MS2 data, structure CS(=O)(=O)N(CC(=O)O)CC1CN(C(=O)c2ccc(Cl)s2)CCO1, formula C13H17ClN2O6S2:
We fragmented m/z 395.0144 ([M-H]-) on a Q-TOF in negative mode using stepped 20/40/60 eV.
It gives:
395.014	100	C13H16ClN2O6S2-
317.037	90	C12H14ClN2O4S-
78.987	43	CH3O2S-
315.048	16	C12H15N2O4S2-
63.964	13	O2S-
116.957	8	C4H2ClS-
108.013	7	C2H6NO2S-
203.989	6	C7H7ClNO2S-
86.025	4	C3H4NO2-
217.967	3
247.072	3
